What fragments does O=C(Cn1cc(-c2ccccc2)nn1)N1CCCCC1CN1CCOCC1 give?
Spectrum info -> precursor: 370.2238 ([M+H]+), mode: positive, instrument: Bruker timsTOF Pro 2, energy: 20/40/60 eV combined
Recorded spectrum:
82.065 13 C5H8N+
96.081 6 C6H10N+
97.089 16 C6H11N+
100.076 47 C5H10NO+
126.092 25 C7H12NO+
139.100 18 C6H11N4+
167.131 7 C8H15N4+
225.160 33 C12H21N2O2+
255.150 33
283.156 8 C16H19N4O+
342.219 5
370.224 100 C20H28N5O2+
Ion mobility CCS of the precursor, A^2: 189.6
